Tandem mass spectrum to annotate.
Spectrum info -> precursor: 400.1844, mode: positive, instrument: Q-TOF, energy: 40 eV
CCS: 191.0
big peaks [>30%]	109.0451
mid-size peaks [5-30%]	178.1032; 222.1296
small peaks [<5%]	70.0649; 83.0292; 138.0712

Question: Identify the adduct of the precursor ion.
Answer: [M+H]+
Question: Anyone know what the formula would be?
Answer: C22H23F2N3O2
Question: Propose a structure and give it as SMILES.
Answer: Fc1ccc(CN(Cc2nc(Cc3cccc(F)c3)no2)C2CCOCC2)cc1
